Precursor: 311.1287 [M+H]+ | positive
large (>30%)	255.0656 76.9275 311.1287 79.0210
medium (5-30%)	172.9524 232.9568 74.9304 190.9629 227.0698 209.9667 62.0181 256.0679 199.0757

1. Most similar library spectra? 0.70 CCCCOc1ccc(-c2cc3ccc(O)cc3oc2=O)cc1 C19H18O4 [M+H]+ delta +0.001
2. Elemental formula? C19H18O4
3. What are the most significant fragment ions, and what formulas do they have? 255.0656 C15H11O4+, 227.0698 C14H11O3+, 199.0757 C13H11O2+
4. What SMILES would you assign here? CC(C)=CCc1c(O)cc(-c2cc3ccc(O)cc3o2)cc1O
5. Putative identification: Moracin C
6. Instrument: Orbitrap ID-X
7. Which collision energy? NCE 20/30/60 merged
